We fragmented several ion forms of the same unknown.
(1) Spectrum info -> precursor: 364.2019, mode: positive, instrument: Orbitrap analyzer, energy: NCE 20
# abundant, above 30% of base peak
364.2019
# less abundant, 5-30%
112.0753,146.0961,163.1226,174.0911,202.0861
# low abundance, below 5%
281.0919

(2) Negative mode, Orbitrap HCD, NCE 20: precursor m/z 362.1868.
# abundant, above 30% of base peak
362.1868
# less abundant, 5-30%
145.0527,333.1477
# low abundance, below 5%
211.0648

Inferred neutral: 363.1946 from 364.2019 as [M+H]+; 363.1941 from 362.1868 as [M-H]-
Q: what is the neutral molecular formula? C22H25N3O2. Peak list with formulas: from the [M-H]- precursor, 333.1477 C20H19N3O2-; 145.0527 C9H7NO-. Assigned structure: c1cc(OCC)c2c(CC(=O)NCC3(c4ccccn4)CCC3)c[nH]c2c1.
